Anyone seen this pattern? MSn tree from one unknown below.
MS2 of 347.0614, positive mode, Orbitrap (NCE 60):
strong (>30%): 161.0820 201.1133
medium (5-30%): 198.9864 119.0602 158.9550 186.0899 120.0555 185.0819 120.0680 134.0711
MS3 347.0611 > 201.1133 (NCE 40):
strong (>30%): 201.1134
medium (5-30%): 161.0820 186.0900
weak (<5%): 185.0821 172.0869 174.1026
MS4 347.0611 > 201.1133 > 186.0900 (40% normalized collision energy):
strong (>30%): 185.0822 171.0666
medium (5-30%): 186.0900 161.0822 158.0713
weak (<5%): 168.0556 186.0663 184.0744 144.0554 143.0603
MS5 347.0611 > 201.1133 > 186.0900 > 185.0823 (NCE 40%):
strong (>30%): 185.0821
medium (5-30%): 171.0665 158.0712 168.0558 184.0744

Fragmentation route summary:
C14H16BrN6+ -(C3H3BrN2)-> C11H13N4+ -(CH3)-> C10H10N4+ -(H)-> C10H9N4+
Q: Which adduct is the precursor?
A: [M+H]+
Q: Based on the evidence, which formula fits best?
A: C14H15BrN6
Q: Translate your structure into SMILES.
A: Cn1c(N2CC(Cn3cc(Br)cn3)C2)nc2cccnc21
